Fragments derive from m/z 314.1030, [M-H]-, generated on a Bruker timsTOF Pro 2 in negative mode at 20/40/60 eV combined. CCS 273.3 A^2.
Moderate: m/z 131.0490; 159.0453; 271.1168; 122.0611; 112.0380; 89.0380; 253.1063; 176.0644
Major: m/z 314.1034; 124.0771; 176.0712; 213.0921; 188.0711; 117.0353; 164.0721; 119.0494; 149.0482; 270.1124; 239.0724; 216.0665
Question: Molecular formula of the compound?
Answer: C17H17NO5
Question: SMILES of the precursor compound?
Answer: Cc1oc(CN(C)C(=O)C2Cc3ccccc3O2)cc1C(=O)O
Question: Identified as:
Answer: 5-{[1-(2,3-dihydro-1-benzofuran-2-yl)-N-methylformamido]methyl}-2-methylfuran-3-carboxylic acid
